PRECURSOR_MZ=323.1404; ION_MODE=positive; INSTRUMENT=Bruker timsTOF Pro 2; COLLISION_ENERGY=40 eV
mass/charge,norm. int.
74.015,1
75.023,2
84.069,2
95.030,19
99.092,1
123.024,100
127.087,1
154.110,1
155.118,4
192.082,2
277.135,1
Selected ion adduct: [M+H]+. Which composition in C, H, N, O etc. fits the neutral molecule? C16H19FN2O4. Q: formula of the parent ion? C16H20FN2O4+. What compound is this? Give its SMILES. O=C(c1ccc(F)cc1)N1CCN(C2(C(=O)O)CCOC2)CC1.
